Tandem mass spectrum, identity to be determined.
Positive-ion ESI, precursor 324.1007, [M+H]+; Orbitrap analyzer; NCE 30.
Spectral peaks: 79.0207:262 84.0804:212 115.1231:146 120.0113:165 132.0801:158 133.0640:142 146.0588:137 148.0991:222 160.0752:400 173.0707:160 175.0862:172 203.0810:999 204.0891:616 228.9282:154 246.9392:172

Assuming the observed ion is [M+H]+, M is 324.1007 - 1.0073 = 323.0934 Da.
At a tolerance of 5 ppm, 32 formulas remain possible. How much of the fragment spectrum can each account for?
C9H18ClN7O2S +0.9 ppm, 89%
C14H17N3O4S -1.7 ppm, 89%
C12H11F2N7O2 -2.5 ppm, 82%
C13H15FN5O2P -4.1 ppm, 86%
C14H15ClFN5O -4.6 ppm, 86%
Parsimony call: C14H17N3O4S (-1.7 ppm, RDBE 8) beats C9H18ClN7O2S, which covers the fragments equally but needs more heteroatom kinds.
Interpretation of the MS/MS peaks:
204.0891 C11H12N2O2+, loss of C3H6NO2S
203.0810 C11H11N2O2+, loss of C3H7NO2S
175.0862 C10H11N2O+, loss of C4H7NO3S
173.0707 C10H9N2O+, loss of C4H9NO3S
160.0752 C10H10NO+, loss of C4H8N2O3S
148.0991 C9H12N2+, loss of C5H6NO4S
132.0801 C9H10N+, loss of C5H8N2O4S
120.0113 C3H6NO2S+, loss of C11H12N2O2
84.0804 C5H10N+, loss of C9H8N2O4S; tetrahydropyridinium (piperidine type)
Solution: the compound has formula C14H17N3O4S and SMILES O=C1CC(c2ccc(NS(=O)(=O)N3CCC3)cc2)CC(=O)N1.
